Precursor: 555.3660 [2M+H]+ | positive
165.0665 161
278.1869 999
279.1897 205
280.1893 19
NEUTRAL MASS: 277.1790
FORMULA: C15H23N3O2
FRAGMENTS: 278.1869 C15H24N3O2+; 165.0665 C8H9N2O2+
GROUPS: amide; long alkyl chain
SMILES: c1(C)nn(C)c(=O)c(C(=O)N2CCCCCCC2)c1C
INSTRUMENT: Bruker timsTOF Pro 2
COLLISION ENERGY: 40 eV
CCS: 225.9
